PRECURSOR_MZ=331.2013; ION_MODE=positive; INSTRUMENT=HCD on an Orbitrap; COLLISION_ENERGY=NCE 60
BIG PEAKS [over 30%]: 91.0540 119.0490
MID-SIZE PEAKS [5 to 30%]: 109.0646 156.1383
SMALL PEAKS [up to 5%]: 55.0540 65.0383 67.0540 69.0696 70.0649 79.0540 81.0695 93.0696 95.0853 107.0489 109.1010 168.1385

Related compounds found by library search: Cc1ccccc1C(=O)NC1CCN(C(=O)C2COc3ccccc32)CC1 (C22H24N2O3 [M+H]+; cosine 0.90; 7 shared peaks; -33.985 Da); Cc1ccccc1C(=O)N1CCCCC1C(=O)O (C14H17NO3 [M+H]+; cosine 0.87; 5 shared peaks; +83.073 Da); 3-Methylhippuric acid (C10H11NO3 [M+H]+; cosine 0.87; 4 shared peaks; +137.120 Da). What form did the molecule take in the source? [M+H]+. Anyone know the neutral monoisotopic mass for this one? 330.1943. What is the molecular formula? C19H26N2O3. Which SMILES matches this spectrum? Cc1ccccc1C(=O)NCC(=O)N1CCC(C2CCOCC2)C1.
